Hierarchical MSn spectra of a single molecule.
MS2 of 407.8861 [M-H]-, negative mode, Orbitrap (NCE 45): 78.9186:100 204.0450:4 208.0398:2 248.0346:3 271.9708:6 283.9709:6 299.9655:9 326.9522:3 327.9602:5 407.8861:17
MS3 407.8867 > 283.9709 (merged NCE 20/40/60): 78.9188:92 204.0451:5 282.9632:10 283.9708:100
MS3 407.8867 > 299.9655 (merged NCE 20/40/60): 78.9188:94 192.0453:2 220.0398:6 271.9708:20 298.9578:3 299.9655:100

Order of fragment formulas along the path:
C15H8Br2NO3- -(CHBrO2)-> C14H7BrNO-
C15H8Br2NO3- -(CHBrO)-> C14H7BrNO2-
formula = C15H9Br2NO3
name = LC3-mHTT-IN-AN1
smiles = O=C1Nc2ccc(Br)cc2C1=Cc1cc(O)c(O)c(Br)c1
